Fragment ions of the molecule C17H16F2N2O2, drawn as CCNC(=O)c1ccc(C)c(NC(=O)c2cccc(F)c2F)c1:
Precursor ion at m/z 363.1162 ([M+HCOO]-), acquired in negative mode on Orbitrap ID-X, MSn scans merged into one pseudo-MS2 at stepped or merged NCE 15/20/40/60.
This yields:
41.9984 / 21 <CNO->, 93.0148 / 28 <C6H2F->, 106.0664 / 18 <C7H8N->, 113.0211 / 56 <C6H3F2->, 132.0457 / 25 <C8H6NO->
203.0826 / 100 <C11H11N2O2->, 317.1105 / 83 <C17H15F2N2O2->
